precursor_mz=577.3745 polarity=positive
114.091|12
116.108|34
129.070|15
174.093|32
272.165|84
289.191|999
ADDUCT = [2M+H]+
FORMULA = C17H24N2O2
PRECURSOR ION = C34H49N4O4+
FRAGMENTS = 289.191 C17H25N2O2+; 272.165 C17H22NO2+; 116.108 C6H14NO+
SMILES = CC1CN(C(=O)Cc2cccc3c2CCNC3)C(C)CO1
INSTRUMENT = Bruker timsTOF Pro 2
COLLISION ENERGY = 40 eV
CCS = 243.3
